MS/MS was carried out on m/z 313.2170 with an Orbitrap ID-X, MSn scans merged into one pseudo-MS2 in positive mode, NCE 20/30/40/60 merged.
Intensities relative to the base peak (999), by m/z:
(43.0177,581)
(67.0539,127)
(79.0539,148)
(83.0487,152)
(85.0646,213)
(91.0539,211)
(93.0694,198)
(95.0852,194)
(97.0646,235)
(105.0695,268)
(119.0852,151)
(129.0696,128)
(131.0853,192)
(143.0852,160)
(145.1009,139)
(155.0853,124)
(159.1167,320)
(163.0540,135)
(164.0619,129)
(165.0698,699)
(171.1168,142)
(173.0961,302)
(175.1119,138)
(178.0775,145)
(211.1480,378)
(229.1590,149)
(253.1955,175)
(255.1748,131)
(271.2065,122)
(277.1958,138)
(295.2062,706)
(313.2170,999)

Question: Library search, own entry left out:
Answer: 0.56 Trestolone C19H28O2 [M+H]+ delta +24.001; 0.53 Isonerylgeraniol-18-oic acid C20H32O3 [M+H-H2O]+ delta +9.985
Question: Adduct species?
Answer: [M+H]+
Question: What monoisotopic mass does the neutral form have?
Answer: 312.2089
Question: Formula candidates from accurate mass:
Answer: C14H28N6S (+0.3 ppm), C16H31F3S (-0.4 ppm), C21H28O2 (+2.5 ppm); 9 CHNOPSFCl formulas within 5 ppm
Question: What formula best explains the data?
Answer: C21H28O2
Question: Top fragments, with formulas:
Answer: 295.2062 C21H27O+; 211.1480 C16H19+; 173.0961 C12H13O+; 159.1167 C12H15+; 43.0177 C2H3O+
Question: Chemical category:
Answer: Lipids and lipid-like molecules > Steroids and steroid derivatives > Pregnane steroids
Question: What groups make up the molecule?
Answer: ketone; steroid-type tetracycle
Question: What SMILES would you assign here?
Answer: CC(=O)C1CCC2C3C=CC4=CC(=O)CCC4(C)C3CCC12C
Question: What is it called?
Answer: Pregna-4,6-diene-3,20-dione
